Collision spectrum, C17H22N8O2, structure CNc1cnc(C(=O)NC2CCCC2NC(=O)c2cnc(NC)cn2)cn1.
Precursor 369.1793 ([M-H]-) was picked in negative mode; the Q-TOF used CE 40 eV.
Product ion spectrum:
#mass/charge | Relative intensity | assignment
108.0572 | 100 | C5H6N3-
109.0649 | 7 | 
125.0739 | 11 | C6H9N2O-
216.1236 | 4 | 
217.1066 | 5 | 
234.1389 | 20 | C11H16N5O-
234.1430 | 7 | 
260.1142 | 6 | 
369.1840 | 5 | C17H21N8O2-
